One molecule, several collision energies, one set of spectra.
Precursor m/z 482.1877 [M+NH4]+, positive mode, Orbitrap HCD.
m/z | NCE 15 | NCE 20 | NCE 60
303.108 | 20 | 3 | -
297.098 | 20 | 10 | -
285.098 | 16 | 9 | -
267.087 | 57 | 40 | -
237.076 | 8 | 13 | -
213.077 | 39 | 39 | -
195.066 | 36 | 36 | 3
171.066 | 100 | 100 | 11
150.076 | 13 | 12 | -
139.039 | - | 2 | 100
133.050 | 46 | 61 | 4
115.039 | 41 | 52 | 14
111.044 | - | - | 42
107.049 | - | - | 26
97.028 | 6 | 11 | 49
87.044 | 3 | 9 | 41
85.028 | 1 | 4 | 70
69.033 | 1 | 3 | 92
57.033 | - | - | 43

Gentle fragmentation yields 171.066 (C8H11O4+) as the main ion, while stronger fragmentation makes 139.039 (C7H7O3+) the main ion.
{"fragments": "303.108 C13H19O8+, 297.098 C14H17O7+, 285.098 C13H17O7+, 267.087 C13H15O6+, 237.076 C12H13O5+, 213.077 C10H13O5+, 195.066 C10H11O4+, 171.066 C8H11O4+", "formula": "C19H28O13", "smiles": "COc1cc(OC2OC(COC3OCC(O)(CO)C3O)C(O)C(O)C2O)cc(OC)c1O"}
